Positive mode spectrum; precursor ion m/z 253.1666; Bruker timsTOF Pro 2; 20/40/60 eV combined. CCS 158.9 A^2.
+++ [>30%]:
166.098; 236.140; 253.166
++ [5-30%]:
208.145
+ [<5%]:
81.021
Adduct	[M+H]+
Neutral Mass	252.1586
Candidate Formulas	C9H21FN4O3 (-1.8 ppm), C12H20N4O2 (+2.8 ppm), C10H25N2O3P (-3.8 ppm), C11H24O6 (+8.1 ppm); 6 CHNOPSFCl formulas within 10 ppm
Formula	C12H20N4O2
Precursor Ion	C12H21N4O2+
Fragments	236.140 C12H18N3O2+, 208.145 C11H18N3O+, 166.098 C8H12N3O+
Smiles	COc1nc(C)nc(NCC(C)(C)C(N)=O)c1C
Name	3-[(6-methoxy-2,5-dimethylpyrimidin-4-yl)amino]-2,2-dimethylpropanamide
